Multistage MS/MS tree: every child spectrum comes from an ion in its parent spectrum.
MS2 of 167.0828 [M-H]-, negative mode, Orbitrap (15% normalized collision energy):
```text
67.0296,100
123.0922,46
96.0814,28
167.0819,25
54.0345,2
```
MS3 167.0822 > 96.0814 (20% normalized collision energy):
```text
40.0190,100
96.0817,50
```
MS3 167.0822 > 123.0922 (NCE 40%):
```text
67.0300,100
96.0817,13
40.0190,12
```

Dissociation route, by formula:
C8H11N2O2- -(CO2)-> C7H11N2-
1. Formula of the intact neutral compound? C8H12N2O2
2. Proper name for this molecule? 1-ISOBUTYL-1H-PYRAZOLE-5-CARBOXYLIC ACID
3. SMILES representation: CC(C)Cn1nccc1C(=O)O
